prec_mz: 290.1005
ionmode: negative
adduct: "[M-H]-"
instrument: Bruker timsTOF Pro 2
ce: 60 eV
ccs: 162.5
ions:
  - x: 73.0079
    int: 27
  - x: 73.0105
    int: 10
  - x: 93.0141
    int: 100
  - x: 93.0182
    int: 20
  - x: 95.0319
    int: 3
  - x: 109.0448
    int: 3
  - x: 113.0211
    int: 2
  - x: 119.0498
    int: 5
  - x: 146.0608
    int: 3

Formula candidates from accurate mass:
C16H15F2NO2 (+2.4 ppm), C12H22NO3PS (+6.8 ppm), C10H20ClF2NO4 (+9.9 ppm); 31 CHNOPSFCl formulas within 10 ppm
What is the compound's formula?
C16H15F2NO2
Single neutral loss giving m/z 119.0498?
C8H7F2NO
In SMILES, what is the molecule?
O=C(NCCCc1ccc(O)cc1)c1ccc(F)cc1F
